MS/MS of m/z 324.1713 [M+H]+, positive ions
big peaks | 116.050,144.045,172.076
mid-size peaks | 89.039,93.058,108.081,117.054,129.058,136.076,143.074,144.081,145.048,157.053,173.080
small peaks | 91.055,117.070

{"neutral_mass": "323.1634", "candidate_formulas": "C19H21N3O2 (+2.0 ppm), C11H26ClN7S (-5.8 ppm), C12H18FN9O (+6.8 ppm), C13H26ClN3O4 (+8.8 ppm); 28 CHNOPSFCl formulas within 10 ppm", "formula": "C19H21N3O2", "groups": "amide, benzene ring, pyridine, indole", "smiles": "CCn1cc(C(=O)NCc2c(C)cc(C)[nH]c2=O)c2ccccc21", "instrument": "Bruker timsTOF Pro 2", "collision_energy": "60 eV", "ccs": "181.1"}
